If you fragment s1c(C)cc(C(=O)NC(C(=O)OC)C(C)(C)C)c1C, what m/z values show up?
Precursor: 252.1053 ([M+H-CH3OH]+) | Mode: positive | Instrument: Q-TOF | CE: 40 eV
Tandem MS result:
tall | 139.022 [C7H7OS+]
medium | 77.039 [C6H5+] / 111.026 [C6H7S+]
short | 141.018
